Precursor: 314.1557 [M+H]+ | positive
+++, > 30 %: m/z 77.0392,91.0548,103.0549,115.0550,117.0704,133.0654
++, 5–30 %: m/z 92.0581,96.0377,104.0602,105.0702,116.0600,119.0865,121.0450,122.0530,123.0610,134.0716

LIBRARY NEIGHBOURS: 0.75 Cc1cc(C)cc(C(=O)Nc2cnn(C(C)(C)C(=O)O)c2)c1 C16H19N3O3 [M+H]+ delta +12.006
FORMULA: C19H20FNO2
FRAGMENTS: 123.0610 C8H8F+, 122.0530 C8H7F+, 121.0450 C8H6F+, 117.0704 C9H9+, 105.0702 C8H9+, 96.0377 C6H5F+
RDBE: 10
SMILES: O=C(COc1ccc2c(c1)CCC2)NCCc1cccc(F)c1
INSTRUMENT: Bruker timsTOF Pro 2
COLLISION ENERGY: 60 eV
CCS: 180.2
